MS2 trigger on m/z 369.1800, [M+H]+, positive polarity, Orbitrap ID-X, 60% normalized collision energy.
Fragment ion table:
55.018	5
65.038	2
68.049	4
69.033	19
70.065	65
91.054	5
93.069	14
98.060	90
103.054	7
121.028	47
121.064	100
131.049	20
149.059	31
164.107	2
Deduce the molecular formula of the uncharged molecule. C21H24N2O4
Structure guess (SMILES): CCOc1ccccc1C(=O)N(CN1CCCC1=O)c1ccccc1OC
